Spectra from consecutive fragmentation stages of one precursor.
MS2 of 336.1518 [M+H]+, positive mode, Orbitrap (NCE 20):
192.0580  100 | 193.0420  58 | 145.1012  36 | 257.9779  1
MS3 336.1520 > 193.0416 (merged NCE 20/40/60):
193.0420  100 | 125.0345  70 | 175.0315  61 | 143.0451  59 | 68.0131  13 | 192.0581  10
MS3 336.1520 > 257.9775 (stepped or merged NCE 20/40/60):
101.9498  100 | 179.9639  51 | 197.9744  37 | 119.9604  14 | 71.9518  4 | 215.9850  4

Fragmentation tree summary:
C17H20F2N3O2+ -(C8H14FN)-> C9H6FN2O2+
1. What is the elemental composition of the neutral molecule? C17H19F2N3O2
2. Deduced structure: Cn1nc(C(=O)NC2(C)CCCc3ccccc32)cc1OC(F)F
